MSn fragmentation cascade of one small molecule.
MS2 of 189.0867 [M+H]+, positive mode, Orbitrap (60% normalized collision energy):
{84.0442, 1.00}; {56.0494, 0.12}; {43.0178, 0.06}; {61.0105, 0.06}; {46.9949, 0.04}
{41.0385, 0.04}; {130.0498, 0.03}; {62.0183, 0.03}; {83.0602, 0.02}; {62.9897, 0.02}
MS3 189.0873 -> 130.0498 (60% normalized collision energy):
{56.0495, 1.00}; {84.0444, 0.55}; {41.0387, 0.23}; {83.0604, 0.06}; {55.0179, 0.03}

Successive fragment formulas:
C7H13N2O4+ -(C2H5NO)-> C5H8NO3+
Which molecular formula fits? C7H12N2O4. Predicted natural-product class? Amino acids and Peptides; Small peptides; Dipeptides. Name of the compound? N-Acetyl-L-glutamine. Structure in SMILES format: CC(=O)NC(CCC(N)=O)C(=O)O.
